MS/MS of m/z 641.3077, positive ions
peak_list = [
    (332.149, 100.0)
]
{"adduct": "[2M+Na]+", "formula": "C17H19N5O", "instrument": "Bruker timsTOF Pro 2", "collision_energy": "20 eV", "ccs": "250.8"}
